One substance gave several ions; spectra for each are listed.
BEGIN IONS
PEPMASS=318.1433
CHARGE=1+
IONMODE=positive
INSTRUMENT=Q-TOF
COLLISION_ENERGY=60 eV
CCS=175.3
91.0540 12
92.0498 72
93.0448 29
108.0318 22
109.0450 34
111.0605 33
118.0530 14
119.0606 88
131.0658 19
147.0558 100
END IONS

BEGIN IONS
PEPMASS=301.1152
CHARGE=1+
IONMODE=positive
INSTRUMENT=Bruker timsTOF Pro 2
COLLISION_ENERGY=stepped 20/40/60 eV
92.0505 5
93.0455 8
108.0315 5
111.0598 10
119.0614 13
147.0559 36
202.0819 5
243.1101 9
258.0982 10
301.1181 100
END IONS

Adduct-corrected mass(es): 317.1360 from 318.1433 as [M+H]+; 317.1345 from 301.1152 as [M+H-NH3]+.
Molecular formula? C14H18F3N3O2
Assign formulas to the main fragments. from the [M+H]+ precursor, 147.0558 C8H7N2O+; 119.0606 C7H7N2+; 111.0605 C7H8F+; 109.0450 C7H6F+; 92.0498 C6H6N+
What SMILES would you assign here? COc1ncc(NC2CCC(C(F)(F)F)CC2)cc1C(N)=O
